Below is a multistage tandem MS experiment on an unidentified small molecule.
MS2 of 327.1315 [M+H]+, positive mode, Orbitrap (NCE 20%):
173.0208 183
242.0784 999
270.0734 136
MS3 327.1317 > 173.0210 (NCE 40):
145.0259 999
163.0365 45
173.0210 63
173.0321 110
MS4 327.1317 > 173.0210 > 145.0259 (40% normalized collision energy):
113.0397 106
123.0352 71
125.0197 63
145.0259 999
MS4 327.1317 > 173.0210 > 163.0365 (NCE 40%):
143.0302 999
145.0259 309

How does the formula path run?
C16H18F3N2O2+ -(C8H14N2O)-> C8H4F3O+ -(CO)-> C7H4F3+
{"formula": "C16H17F3N2O2", "smiles": "O=C(NC1CC1)C1CCCN1C(=O)c1cccc(C(F)(F)F)c1"}
